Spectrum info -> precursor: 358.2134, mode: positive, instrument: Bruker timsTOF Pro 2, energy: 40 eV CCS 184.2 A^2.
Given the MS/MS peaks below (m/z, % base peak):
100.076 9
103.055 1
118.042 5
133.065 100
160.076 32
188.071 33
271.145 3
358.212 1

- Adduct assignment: [M+H]+
- Identify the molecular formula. C20H27N3O3
- Structure, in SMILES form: c1cc(OC)ccc1-c1nc(CN2CCC(CN3CCOCC3)C2)co1
